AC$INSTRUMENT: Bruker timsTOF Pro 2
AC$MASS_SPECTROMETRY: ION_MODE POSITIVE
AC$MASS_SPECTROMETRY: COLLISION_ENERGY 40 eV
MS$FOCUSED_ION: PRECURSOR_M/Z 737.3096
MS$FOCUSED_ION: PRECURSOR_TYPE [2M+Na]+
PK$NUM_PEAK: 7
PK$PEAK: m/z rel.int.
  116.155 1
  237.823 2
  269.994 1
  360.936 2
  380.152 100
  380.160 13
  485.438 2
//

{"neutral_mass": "357.1608", "formula": "C20H24ClN3O"}
